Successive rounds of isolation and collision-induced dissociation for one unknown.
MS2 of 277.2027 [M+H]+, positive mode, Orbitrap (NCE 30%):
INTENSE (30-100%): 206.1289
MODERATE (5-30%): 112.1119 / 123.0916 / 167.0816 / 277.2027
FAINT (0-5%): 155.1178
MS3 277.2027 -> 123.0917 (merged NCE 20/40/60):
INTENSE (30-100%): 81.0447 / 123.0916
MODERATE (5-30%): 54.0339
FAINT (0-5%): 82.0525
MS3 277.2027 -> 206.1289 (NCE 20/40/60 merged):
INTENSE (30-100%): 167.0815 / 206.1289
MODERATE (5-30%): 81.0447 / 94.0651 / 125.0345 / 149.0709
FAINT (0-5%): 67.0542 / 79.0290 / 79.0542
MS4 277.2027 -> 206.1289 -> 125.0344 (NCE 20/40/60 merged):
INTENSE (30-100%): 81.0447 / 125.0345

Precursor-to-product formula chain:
C15H25N4O+ -(C8H14N2O)-> C7H11N2+
C15H25N4O+ -(C4H9N)-> C11H16N3O+
What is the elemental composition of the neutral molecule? C15H24N4O. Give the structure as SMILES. CC(CNC(=O)c1ncc2n1CCCC2)N1CCCC1.
